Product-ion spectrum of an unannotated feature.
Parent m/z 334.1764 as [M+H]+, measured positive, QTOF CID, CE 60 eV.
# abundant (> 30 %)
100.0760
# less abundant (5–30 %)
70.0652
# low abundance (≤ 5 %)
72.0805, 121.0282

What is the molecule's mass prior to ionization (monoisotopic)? 333.1689. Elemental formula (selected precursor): C17H24N3O4+. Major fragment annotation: 100.0760 C5H10NO+; 72.0805 C4H10N+; 70.0652 C4H8N+. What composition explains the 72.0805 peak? C4H10N+. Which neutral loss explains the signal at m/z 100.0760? C12H14N2O3. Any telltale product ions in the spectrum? 100.0760 = methylene-morpholinium. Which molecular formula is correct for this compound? C17H23N3O4. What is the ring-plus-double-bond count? 8. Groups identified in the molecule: amide, phenol, tertiary amine, benzene ring, piperazine, morpholine. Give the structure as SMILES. C(C(=O)N1CCN(C(=O)c2ccccc2O)CC1)N1CCOCC1.
